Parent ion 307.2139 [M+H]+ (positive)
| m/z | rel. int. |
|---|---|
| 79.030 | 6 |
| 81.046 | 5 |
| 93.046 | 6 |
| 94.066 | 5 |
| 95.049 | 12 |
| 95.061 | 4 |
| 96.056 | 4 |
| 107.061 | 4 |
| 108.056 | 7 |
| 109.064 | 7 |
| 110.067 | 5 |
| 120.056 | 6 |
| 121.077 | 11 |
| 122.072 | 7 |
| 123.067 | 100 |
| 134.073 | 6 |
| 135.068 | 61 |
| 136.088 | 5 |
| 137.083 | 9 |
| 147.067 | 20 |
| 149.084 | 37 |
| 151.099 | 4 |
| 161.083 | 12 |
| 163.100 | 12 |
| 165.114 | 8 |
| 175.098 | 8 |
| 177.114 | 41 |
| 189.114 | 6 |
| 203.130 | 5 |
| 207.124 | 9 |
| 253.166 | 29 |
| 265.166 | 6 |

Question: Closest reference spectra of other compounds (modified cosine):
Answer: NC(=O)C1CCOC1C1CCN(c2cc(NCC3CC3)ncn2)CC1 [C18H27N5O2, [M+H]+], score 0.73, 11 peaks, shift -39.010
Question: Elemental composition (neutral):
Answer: C16H26N4O2
Question: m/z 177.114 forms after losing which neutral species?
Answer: C7H14O2
Question: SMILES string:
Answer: COCC1CN(c2cc(NCC3CC3)ncn2)CC(C)(C)O1
Question: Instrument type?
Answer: Bruker timsTOF Pro 2
Question: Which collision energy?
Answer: 60 eV
Question: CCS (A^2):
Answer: 181.7
